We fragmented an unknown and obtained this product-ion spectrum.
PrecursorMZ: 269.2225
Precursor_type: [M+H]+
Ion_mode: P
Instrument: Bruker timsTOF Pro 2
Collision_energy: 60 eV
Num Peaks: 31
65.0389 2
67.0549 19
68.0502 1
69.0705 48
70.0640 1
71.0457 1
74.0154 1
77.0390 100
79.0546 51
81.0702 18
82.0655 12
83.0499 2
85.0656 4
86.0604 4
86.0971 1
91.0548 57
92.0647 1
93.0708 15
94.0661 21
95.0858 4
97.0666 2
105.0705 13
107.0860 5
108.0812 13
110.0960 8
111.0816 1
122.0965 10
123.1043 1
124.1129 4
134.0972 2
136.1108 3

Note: [M+H]+ assumed; M = 269.2225 - 1.0073 = 268.2152 Da.
3 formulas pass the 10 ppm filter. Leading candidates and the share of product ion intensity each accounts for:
C15H28N2O2 +0.5 ppm, 57%
C8H25FN8O +6.3 ppm, 1%
C13H27F3N2 +9.7 ppm, 0%
Fragments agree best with C15H28N2O2, which has 3 rings plus double bonds and a +0.5 ppm error.
Fragments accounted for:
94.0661 C6H8N+, loss of C9H21NO2
91.0548 C7H7+, loss of C8H22N2O2
81.0702 C6H9+, loss of C9H20N2O2
79.0546 C6H7+, loss of C9H22N2O2
77.0390 C6H5+, loss of C9H24N2O2
69.0705 C5H9+, loss of C10H20N2O2
67.0549 C5H7+, loss of C10H22N2O2
Explained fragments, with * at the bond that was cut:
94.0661 *N(C)CC1(*)CCC1
69.0705 *CC1(*)CCC1
67.0549 *CC1(*)CCC1
Confirmed: CCNC(=O)CN(C)CC1(C2CCCCO2)CCC1 (C15H28N2O2).
